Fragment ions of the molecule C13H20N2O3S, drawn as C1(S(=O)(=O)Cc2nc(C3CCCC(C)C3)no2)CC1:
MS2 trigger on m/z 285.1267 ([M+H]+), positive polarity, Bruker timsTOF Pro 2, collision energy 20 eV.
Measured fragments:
97.1012; 1000 | 122.0969; 166 | 138.0792; 150 | 139.1233; 672 | 140.1072; 175 | 147.0113; 901 | 180.1261; 126 | 285.1272; 871
